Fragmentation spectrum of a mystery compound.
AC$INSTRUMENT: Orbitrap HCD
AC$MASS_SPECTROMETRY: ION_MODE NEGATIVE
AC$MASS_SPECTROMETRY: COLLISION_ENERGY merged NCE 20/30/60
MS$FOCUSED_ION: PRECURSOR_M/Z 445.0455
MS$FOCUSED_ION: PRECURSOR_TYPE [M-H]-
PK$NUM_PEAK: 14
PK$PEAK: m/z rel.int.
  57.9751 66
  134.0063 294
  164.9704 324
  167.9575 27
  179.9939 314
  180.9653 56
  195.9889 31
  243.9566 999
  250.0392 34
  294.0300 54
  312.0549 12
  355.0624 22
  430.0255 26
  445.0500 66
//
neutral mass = 446.0541
precursor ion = C19H17N4O3S3-
formula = C19H18N4O3S3
smiles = CSc1nc2ccc(S(=O)(=O)Nc3c(C)n(C)n(-c4ccccc4)c3=O)cc2s1
name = N-(1,5-dimethyl-3-oxo-2-phenyl-2,3-dihydro-1H-pyrazol-4-yl)-2-(methylthio)-1,3-benzothiazole-6-sulfonamide
